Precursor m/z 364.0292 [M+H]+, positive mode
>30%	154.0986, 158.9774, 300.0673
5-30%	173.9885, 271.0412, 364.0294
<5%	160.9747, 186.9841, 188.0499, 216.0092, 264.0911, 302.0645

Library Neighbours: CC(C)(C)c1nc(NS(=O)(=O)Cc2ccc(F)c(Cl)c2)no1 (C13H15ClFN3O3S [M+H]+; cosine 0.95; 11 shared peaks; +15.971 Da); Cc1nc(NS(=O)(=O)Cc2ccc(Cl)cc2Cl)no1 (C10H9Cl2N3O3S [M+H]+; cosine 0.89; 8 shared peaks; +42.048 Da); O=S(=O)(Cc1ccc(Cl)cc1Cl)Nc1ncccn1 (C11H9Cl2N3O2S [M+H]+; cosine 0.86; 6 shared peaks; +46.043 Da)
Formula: C13H15Cl2N3O3S
Name: N-(5-tert-butyl-1,2,4-oxadiazol-3-yl)-1-(2,4-dichlorophenyl)methanesulfonamide
Smiles: CC(C)(C)c1nc(NS(=O)(=O)Cc2ccc(Cl)cc2Cl)no1
Instrument: Bruker timsTOF Pro 2
Collision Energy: 20 eV
Ccs: 169.6
